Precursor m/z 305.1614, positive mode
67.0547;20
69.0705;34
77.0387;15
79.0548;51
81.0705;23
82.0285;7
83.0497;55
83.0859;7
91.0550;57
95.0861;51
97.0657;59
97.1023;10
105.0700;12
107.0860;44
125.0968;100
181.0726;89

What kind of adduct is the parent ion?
[M+H]+
Exact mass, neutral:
304.1535
Which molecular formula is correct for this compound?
C15H20N4O3
Can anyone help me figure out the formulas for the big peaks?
181.0726 C7H9N4O2+; 125.0968 C8H13O+; 97.0657 C6H9O+
Compound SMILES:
Cn1c(NC2C3CCOC3C2(C)C)c(C#N)c(=O)n(C)c1=O
Instrument:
Bruker timsTOF Pro 2
CE:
40 eV
CCS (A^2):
168.1
